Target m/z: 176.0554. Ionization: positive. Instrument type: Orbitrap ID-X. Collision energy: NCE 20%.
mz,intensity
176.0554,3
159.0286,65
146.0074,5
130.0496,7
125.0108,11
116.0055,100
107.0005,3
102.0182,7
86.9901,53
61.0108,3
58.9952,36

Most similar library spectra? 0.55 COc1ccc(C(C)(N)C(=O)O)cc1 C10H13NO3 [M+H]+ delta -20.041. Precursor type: [M+H-H2O]+. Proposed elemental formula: C5H12BNO4S. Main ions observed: 159.0286 C5H8BO3S+, 86.9901 C3H3OS+, 58.9952 C2H3S+. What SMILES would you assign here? NC(CSCCB(O)O)C(=O)O. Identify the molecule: S-(2-boronoethyl)-L-cysteine.
